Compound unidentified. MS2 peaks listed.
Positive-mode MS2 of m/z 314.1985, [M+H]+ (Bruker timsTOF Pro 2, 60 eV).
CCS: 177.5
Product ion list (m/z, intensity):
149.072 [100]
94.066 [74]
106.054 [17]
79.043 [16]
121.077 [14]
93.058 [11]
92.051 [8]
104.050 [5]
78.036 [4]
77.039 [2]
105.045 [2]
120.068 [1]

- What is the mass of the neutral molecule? 313.1903
- Report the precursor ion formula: C17H24N5O+
- MS2 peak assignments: 149.072 C8H9N2O+; 121.077 C7H9N2+; 106.054 C6H6N2+; 94.066 C6H8N+; 79.043 C5H5N+
- What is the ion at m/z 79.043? C5H5N+
- Interpret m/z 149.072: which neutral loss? C9H15N3
- Give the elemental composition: C17H23N5O
- RDBE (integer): 9
- Substructures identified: amide; aniline nitrogen; pyridine; piperidine; imidazole
- Translate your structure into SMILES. O=C(c1ccc(N(C)C)nc1)N1CCCC(c2nccn2C)C1
